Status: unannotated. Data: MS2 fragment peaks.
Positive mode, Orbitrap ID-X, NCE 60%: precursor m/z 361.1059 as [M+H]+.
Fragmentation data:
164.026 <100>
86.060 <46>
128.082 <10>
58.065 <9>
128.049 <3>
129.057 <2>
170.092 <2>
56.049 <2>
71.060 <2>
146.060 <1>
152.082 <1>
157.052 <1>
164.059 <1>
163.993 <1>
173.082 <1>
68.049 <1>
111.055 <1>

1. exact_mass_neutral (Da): 360.0989
2. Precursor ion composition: C17H18ClN4O3+
3. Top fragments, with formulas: 164.026 C9H7ClN+; 128.082 C5H10N3O+; 86.060 C4H8NO+
4. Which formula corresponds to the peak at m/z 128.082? C5H10N3O+
5. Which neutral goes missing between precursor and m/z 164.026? C8H11N3O3
6. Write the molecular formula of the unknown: C17H17ClN4O3
7. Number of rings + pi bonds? 11
8. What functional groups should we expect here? amide, benzene ring, indole, morpholine, aryl chloride
9. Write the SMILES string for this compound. Cc1nc(C2CN(C(=O)Cc3c[nH]c4ccc(Cl)cc34)CCO2)no1
